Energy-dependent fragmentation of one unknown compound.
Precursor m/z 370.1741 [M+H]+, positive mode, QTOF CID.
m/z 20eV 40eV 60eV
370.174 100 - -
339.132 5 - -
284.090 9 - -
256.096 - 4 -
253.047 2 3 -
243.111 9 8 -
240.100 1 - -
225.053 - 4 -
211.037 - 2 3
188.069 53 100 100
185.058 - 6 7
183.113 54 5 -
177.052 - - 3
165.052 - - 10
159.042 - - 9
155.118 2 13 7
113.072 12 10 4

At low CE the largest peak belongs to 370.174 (C18H23F3N3O2+); by high CE, 188.069 (C9H9F3N+) is largest.
Major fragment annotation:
188.069 C9H9F3N+, 183.113 C9H15N2O2+, 155.118 C8H15N2O+, 113.072 C5H9N2O+
Formula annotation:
C18H22F3N3O2
What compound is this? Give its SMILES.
CN1C(=O)CCC(C(=O)N2CCNCC2)C1c1ccc(C(F)(F)F)cc1
Name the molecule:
1-methyl-5-(piperazine-1-carbonyl)-6-[4-(trifluoromethyl)phenyl]piperidin-2-one
